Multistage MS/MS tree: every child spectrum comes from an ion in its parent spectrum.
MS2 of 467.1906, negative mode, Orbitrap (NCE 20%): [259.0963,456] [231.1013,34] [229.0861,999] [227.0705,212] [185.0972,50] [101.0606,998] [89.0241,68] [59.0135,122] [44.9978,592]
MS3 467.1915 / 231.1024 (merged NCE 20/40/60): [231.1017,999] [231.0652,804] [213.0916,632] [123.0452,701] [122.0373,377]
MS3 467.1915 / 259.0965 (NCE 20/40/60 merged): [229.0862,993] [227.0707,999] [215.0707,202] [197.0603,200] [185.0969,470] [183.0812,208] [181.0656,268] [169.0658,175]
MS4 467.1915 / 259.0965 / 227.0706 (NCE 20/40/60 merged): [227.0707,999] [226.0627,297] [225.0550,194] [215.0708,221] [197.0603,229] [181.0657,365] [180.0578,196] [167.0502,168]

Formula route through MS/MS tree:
C23H31O10-, minus C9H16O7 gives C14H15O3-
C23H31O10-, minus C8H16O6 gives C15H15O4-, minus CH4O gives C14H11O3-
Ionized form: [M+HCOO]-. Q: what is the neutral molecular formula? C22H30O8. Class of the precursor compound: Lipids and lipid-like molecules > Prenol lipids > Terpene lactones. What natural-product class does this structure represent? Terpenoids; Sesquiterpenoids. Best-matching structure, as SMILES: C=C1C(=O)OC2C=C(CO)CCC=C(CO)C(OC(C)=O)C(OC(=O)C(C)CC)C12. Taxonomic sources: Acanthospermum hispidum.
